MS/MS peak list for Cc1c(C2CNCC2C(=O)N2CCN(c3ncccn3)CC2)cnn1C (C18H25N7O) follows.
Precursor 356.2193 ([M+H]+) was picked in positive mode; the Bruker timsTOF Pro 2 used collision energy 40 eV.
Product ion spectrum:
109.077 100
121.077 12
122.072 61
123.092 15
135.093 25
138.103 49
148.088 16
150.104 74
163.088 65
165.114 56
191.093 13
192.114 19
CCS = 193.5
